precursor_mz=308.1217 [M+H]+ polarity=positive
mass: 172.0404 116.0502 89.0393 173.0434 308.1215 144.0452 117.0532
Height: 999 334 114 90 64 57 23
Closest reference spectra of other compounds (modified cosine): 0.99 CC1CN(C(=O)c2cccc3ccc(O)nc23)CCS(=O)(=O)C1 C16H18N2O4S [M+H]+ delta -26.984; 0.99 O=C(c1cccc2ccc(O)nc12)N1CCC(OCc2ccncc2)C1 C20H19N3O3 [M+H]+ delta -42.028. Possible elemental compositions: C9H17F4N3O4 (-3.6 ppm), C15H15F2N3O2 (+3.9 ppm), C18H14FN3O (+7.6 ppm), C14H17N3O5 (-7.8 ppm), C13H23FNO2PS (-8.8 ppm); 37 CHNOPSFCl formulas within 10 ppm. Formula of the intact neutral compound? C15H15F2N3O2. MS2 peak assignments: 172.0404 C10H6NO2+; 116.0502 C5H7FNO+. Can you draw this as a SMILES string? O=C(c1cccc2ccc(O)nc12)N1CCNCC1C(F)F. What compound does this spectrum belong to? 8-[2-(difluoromethyl)piperazine-1-carbonyl]quinolin-2-ol. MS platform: Bruker timsTOF Pro 2. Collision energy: 20/40/60 eV combined. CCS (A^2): 165.5.
